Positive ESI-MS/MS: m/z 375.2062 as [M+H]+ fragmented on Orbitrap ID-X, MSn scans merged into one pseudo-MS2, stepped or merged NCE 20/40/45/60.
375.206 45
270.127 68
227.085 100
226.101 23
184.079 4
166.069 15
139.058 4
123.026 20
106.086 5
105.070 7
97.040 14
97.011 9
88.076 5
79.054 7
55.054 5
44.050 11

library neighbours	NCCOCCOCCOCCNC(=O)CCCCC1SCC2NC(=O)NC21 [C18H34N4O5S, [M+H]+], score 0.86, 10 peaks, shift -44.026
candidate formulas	C16H30N4O4S (+0.4 ppm), C17H31F4O2P (-2.3 ppm), C17H23FN8O (+2.8 ppm), C21H27FN2O3 (-4.4 ppm), C17H31N2O5P (+5.0 ppm); 28 CHNOPSFCl formulas within 5 ppm
formula	C16H30N4O4S
fragments	270.127 C12H20N3O2S+; 227.085 C10H15N2O2S+; 226.101 C10H16N3OS+
smiles	NCCOCCOCCNC(=O)CCCCC1SCC2NC(=O)NC21
